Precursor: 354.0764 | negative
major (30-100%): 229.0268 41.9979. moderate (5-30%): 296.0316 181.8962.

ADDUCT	[M-H]-
NEUTRAL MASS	355.0836
CANDIDATE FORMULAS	C17H14ClN5O2 (+0.2 ppm), C14H18Cl2F3N3 (+1.9 ppm), C7H14F5N7O2S (-3.7 ppm), C15H13N7O2S (-4.1 ppm), C20H12F3NO2 (+4.7 ppm); 55 CHNOPSFCl formulas within 5 ppm
FORMULA	C17H14ClN5O2
SMILES	O=c1c2cnc3nc(-c4ccc(Cl)cc4)nn3c2ccn1CCCO
INSTRUMENT	Orbitrap ID-X
COLLISION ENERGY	NCE 60%
